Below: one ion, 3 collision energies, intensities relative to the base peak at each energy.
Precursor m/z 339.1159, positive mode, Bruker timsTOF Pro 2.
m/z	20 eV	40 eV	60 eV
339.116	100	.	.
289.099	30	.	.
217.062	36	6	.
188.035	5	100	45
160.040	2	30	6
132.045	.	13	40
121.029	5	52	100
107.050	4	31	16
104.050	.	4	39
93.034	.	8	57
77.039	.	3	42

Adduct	[M+H]+
Formula	C16H16F2N2O4
Smiles	c1c(O)cccc1-c1cc(C(=O)N2CCC(F)(F)C(CO)C2)no1
Name	3-{3-[4,4-difluoro-3-(hydroxymethyl)piperidine-1-carbonyl]-1,2-oxazol-5-yl}phenol
